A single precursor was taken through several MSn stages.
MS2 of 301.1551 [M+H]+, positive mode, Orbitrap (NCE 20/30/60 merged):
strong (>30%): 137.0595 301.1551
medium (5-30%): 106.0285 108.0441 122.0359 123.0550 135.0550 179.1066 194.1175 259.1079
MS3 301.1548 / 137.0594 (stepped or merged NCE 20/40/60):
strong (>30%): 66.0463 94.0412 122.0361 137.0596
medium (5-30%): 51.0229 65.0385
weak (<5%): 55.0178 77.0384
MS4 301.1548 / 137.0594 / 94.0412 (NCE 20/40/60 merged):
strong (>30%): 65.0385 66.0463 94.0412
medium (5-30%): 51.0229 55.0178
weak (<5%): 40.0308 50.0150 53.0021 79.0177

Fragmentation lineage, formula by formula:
C17H21N2O3+, minus C9H12N2O gives C8H9O2+, minus C2H3O gives C6H6O+
formula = C17H20N2O3
smiles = c1(CNC(=O)c2cccnc2)ccc(OCCC)c(OC)c1
